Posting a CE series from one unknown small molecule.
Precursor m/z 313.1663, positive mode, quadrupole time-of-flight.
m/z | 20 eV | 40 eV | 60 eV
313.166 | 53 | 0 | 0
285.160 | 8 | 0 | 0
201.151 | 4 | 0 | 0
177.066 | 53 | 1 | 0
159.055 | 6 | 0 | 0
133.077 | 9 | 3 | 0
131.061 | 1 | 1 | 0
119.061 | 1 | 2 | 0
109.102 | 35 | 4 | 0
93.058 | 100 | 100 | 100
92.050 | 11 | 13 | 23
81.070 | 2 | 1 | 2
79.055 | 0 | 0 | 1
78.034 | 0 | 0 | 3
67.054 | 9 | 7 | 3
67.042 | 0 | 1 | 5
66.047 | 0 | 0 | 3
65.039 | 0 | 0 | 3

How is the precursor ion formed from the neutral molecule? [M+H]+. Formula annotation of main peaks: 177.066 C9H9N2O2+, 109.102 C8H13+, 93.058 C6H7N+, 92.050 C6H6N+. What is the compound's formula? C17H20N4O2. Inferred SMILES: O=C(OCC1CC2CCC1C2)c1cn(Cc2cccnc2)nn1. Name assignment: {bicyclo[2.2.1]heptan-2-yl}methyl 1-[(pyridin-3-yl)methyl]-1H-1,2,3-triazole-4-carboxylate.
